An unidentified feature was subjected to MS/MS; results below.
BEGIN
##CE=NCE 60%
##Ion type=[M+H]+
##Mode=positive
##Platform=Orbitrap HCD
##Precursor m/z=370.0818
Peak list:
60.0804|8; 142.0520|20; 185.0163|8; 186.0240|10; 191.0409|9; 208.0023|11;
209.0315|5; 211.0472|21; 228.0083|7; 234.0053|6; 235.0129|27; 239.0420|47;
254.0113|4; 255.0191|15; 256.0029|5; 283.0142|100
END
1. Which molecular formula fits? C16H14F3N3O2S
2. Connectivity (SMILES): CCCNC(=O)CSc1nc(-c2ccco2)cc(C(F)(F)F)c1C#N
